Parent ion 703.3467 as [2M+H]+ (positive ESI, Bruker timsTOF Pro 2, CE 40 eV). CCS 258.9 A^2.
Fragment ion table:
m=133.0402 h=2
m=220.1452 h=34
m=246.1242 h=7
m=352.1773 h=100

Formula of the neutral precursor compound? C19H21N5O2. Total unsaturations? 12. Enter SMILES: n1nc(C2CC2)oc1C12CCCC1CN(C(=O)c1cc(C#N)[nH]c1C)C2.
